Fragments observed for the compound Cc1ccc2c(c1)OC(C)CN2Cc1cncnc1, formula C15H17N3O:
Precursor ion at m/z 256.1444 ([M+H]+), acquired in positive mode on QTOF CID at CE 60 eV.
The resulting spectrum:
m/z:143.0728, rel_int:100, label:C10H9N+; m/z:144.0802, rel_int:66, label:C10H10N+; m/z:115.0544, rel_int:61, label:C9H7+; m/z:142.0650, rel_int:55, label:C10H8N+; m/z:154.0656, rel_int:54; m/z:155.0728, rel_int:39; m/z:183.0687, rel_int:30; m/z:173.0833, rel_int:28; m/z:213.1135, rel_int:27; m/z:130.0650, rel_int:27, label:C9H8N+; m/z:198.0914, rel_int:27; m/z:117.0577, rel_int:27, label:C8H7N+
CCS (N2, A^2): 157.4
